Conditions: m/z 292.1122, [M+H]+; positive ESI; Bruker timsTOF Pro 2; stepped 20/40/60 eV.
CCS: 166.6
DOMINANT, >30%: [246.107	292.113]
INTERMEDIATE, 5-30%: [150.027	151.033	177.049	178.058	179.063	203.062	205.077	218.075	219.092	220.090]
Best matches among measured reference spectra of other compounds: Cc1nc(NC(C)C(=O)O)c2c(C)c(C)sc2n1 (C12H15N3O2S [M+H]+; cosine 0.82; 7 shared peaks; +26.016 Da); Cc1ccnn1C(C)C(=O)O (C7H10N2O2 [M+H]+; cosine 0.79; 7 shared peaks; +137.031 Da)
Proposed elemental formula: C14H17N3O2S
Top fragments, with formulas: 246.107 C13H16N3S+, 220.090 C11H14N3S+, 218.075 C11H12N3S+, 203.062 C11H11N2S+, 177.049 C9H9N2S+
Q: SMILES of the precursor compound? Cc1nc(NC(C)C(=O)O)c2c3c(sc2n1)CCCC3
